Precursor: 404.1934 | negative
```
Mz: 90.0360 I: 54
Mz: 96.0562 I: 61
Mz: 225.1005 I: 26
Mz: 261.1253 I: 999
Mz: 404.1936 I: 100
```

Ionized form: [M+HCOO]-. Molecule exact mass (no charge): 359.1957. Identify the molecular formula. C18H25N5O3. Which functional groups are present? amide; alcohol; pyridine; piperidine. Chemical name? 3-[(4-methyl-4H-1,2,4-triazol-3-yl)methyl]-1-[6-(propan-2-yloxy)pyridine-3-carbonyl]piperidin-3-ol. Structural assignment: CC(C)Oc1ccc(C(=O)N2CCCC(O)(Cc3nncn3C)C2)cn1. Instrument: Bruker timsTOF Pro 2. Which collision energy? 20/40/60 eV combined. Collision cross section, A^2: 198.0.
